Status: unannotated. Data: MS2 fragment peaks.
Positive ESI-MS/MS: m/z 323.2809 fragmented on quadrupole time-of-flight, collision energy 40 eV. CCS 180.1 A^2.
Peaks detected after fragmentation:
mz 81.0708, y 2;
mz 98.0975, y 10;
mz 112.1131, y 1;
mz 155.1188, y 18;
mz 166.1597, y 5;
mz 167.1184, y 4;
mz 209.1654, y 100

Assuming [M+H]+, subtracting the adduct gives 323.2809 - 1.0073 = 322.2736 Da for the neutral.
The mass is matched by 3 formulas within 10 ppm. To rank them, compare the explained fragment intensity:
C18H34N4O +1.1 ppm, 100%
C11H31FN10 +5.9 ppm, 79%
C15H35FN4O2 -2.4 ppm, 0%
C11H31FN10 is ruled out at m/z 155.1188, a fragment that C18H34N4O explains as C8H15N2O+.
Result: C18H34N4O explains the most MS/MS signal at +1.1 ppm, RDBE 4.
Working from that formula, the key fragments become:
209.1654 C12H21N2O+, loss of C6H14N2
167.1184 C9H15N2O+, loss of C9H20N2
166.1597 C11H20N+, loss of C7H15N3O
155.1188 C8H15N2O+, loss of C10H20N2
98.0975 C6H12N+, loss of C12H23N3O
Substructures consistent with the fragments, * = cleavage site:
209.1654 *C(=O)NC(C)C1CCCN(C2CCC2)C1
167.1184 *C(C)NC(=O)NC1CCCCC1*
166.1597 *C(C)C1CCCN(C2CCC2)C1
155.1188 *C(=O)NC(C)C1CCCN(*)C1
We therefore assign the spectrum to CC(NC(=O)NC1CCCCC1N)C1CCCN(C2CCC2)C1, a compound of formula C18H34N4O.
